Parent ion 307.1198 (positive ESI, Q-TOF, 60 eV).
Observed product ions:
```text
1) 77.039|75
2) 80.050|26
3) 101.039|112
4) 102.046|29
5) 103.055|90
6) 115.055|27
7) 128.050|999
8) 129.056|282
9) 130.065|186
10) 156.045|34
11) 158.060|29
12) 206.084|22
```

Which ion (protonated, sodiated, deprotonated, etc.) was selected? [M+H]+. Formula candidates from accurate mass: C12H17F3N4S (-0.3 ppm), C11H20Cl2N6 (-0.4 ppm), C14H15FN4O3 (-1.0 ppm), C17H14N4O2 (+2.8 ppm), C17H22OS2 (+4.3 ppm); 45 CHNOPSFCl formulas within 10 ppm. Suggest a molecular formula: C17H14N4O2. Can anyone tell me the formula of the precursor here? C17H15N4O2+. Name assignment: 7-(isoquinoline-4-carbonyl)-3H,4H,5H,6H,7H,8H-pyrido[3,4-d]pyrimidin-4-one. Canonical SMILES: O=C(c1cncc2ccccc12)N1CCc2c(nc[nH]c2=O)C1.
